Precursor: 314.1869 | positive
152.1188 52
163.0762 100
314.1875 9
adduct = [M+H]+
neutral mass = 313.1790
candidate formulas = C11H23N9S (-0.3 ppm), C12H29Cl2N5 (-1.2 ppm), C18H23N3O2 (+1.9 ppm), C15H27ClF3N (+3.9 ppm), C11H28FN5S2 (+8.3 ppm); 26 CHNOPSFCl formulas within 10 ppm
formula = C18H23N3O2
smiles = CC(NCC1CCn2ccnc2C1)c1ccc2c(c1)OCCO2
instrument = Bruker timsTOF Pro 2
collision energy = 20 eV
ccs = 169.4
